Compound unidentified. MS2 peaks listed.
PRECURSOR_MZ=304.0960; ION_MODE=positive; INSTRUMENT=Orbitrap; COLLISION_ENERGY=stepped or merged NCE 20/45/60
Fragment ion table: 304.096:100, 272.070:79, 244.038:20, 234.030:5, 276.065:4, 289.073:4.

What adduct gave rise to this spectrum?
[M+H]+
Fragmentation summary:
289.073 C13H12ClN5O+; 276.065 C12H11ClN5O+; 272.070 C13H11ClN5+; 244.038 C11H7ClN5+
What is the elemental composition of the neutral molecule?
C14H14ClN5O
Inferred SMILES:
n1cnc2c(ncn2CC)c1Nc1cc(Cl)ccc1OC
Compound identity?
N-(5-chloro-2-methoxyphenyl)-9-ethyl-9H-purin-6-amine
